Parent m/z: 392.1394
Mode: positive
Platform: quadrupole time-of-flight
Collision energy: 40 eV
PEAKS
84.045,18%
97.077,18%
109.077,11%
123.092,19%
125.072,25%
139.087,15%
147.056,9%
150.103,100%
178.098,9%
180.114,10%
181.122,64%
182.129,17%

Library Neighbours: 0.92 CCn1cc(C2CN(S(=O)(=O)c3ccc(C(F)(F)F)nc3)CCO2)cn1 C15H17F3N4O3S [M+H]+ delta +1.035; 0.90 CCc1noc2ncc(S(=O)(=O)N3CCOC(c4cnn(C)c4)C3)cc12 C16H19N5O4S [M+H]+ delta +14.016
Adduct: [M+H]+
Neutral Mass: 391.1314
Candidate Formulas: C17H21N5O4S (+1.8 ppm), C22H18FN3O3 (-2.8 ppm), C17H22ClN7S (-6.3 ppm), C20H23ClFN3S (+9.2 ppm); 125 CHNOPSFCl formulas within 10 ppm
Formula: C17H21N5O4S
Rdbe: 10
Smiles: CCc1noc2ncc(S(=O)(=O)N3CCOC(c4cnn(CC)c4)C3)cc12
